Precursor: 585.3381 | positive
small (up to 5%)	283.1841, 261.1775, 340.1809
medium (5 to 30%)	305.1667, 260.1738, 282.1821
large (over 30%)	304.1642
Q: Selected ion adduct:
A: [2M+Na]+
Q: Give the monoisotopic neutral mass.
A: 281.1739
Q: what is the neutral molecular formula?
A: C14H23N3O3
Q: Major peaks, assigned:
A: 304.1642 C14H23N3NaO3+; 260.1738 C13H23N3NaO+
Q: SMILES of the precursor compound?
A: CC(C)N1CCCC(n2nc(C(C)(C)C)oc2=O)C1=O
Q: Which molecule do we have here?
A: 3-(5-tert-butyl-2-oxo-2,3-dihydro-1,3,4-oxadiazol-3-yl)-1-(propan-2-yl)piperidin-2-one
Q: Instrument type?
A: Bruker timsTOF Pro 2
Q: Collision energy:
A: 40 eV
Q: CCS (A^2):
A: 247.1
